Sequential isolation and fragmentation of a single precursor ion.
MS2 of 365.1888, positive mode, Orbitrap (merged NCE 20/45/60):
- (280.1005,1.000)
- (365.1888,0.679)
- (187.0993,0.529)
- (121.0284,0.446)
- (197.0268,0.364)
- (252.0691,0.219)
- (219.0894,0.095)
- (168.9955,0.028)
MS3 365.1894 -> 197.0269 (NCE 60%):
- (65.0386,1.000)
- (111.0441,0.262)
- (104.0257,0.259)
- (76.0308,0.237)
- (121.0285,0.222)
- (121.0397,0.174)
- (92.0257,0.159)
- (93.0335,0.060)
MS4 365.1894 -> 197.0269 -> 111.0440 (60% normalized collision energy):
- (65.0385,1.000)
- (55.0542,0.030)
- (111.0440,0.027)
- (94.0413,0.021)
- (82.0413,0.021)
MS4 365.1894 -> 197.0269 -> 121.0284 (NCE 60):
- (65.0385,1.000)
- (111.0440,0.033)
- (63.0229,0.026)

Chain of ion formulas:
C19H29N2O3S+ -(C10H20N2)-> C9H9O3S+
State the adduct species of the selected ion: [M+H]+. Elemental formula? C19H28N2O3S. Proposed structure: CCS(=O)(=O)c1ccc(C(=O)N2CCCC2CN2CCCCC2)cc1.
